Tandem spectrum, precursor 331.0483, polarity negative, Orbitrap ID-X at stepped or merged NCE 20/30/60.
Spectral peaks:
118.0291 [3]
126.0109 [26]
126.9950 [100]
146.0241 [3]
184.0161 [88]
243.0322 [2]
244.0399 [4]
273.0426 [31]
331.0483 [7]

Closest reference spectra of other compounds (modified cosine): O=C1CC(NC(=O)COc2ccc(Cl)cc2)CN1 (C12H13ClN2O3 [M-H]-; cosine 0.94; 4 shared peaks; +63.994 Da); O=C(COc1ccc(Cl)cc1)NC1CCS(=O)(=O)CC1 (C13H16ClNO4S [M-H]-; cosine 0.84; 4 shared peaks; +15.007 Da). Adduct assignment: [M-H]-. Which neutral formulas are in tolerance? C11H22Cl2N2OS2 (+1.6 ppm), C16H13ClN2O4 (-2.4 ppm), C9H18ClFN4O2S2 (+3.6 ppm), C17H16O3S2 (+4.5 ppm); 48 CHNOPSFCl formulas within 5 ppm. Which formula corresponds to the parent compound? C16H13ClN2O4. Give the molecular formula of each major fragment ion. 273.0426 C14H10ClN2O2-; 184.0161 C8H7ClNO2-; 126.9950 C6H4ClO-. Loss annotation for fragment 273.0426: C2H2O2. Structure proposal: O=C(COc1cccc(Cl)c1)NN=Cc1ccc2c(c1)OCO2.
